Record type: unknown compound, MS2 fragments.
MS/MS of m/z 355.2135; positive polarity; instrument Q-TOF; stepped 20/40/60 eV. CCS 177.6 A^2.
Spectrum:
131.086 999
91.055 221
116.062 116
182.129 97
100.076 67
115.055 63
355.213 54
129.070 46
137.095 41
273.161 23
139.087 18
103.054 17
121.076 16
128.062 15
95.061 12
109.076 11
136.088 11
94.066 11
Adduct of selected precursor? [M+H]+
What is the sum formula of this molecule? C20H26N4O2
Candidate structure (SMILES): Cn1cc(C2(C)CN(C(=O)NCc3ccc(C4CC4)cc3)CCO2)cn1
Common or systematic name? N-[(4-cyclopropylphenyl)methyl]-2-methyl-2-(1-methyl-1H-pyrazol-4-yl)morpholine-4-carboxamide
